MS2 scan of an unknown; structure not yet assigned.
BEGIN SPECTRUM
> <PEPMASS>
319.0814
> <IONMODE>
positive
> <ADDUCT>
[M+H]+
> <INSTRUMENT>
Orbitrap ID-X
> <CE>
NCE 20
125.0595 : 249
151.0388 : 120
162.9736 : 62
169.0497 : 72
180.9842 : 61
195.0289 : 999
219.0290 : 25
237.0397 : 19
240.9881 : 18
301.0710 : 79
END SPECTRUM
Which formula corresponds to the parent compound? C16H14O7
Which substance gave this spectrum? methyl 2-(2,6-dihydroxy-4-methylbenzoyl)-3,5-dihydroxybenzoate
Deduced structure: COC(=O)c1cc(O)cc(O)c1C(=O)c1c(O)cc(C)cc1O
